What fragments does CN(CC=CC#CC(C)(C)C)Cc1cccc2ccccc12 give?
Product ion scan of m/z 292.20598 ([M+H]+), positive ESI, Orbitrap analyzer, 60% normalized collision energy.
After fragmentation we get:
79.05407 29 C6H7+
91.05411 58 C7H7+
93.06977 33 C7H9+
115.05415 47 C9H7+
141.06993 999 C11H9+
